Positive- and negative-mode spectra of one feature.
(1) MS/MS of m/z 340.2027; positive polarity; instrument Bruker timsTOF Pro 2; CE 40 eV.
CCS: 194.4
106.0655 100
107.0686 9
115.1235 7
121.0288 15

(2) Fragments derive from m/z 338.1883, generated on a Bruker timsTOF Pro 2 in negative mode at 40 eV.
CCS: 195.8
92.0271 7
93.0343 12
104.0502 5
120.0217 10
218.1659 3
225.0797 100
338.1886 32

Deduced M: 339.1954 from 340.2027 as [M+H]+, 339.1956 from 338.1883 as [M-H]-.
FORMULA: C20H25N3O2
FRAGMENTS: from the [M+H]+ precursor, 121.0288 C7H5O2+; 115.1235 C6H15N2+; 106.0655 C7H8N+
SMILES: CCN1CCN(Cc2ccc(NC(=O)c3ccccc3O)cc2)CC1
